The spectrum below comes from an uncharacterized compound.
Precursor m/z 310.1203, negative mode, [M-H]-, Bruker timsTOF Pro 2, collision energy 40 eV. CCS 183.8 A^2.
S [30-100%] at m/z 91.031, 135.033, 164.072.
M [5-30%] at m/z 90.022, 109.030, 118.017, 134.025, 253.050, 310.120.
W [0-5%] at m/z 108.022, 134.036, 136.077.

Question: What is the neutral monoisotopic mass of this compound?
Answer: 311.1270
Question: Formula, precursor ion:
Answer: C17H16N3O3-
Question: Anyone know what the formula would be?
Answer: C17H17N3O3
Question: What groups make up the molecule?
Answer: amide; nitrile; benzene ring
Question: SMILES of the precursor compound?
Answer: CCC(NC(=O)c1ccc(C#N)[nH]1)c1ccc2c(c1)OCCO2
